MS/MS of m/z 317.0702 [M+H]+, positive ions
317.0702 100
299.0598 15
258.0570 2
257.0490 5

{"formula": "C14H12N4O3S", "neutral_losses": "H2O (water) to 299.0598, C2H4O2 (acetic acid) to 257.0490", "smiles": "C=CCn1c(=O)c2ccccc2n2c(SCC(=O)O)nnc12", "instrument": "Orbitrap ID-X", "collision_energy": "20% (normalized)"}
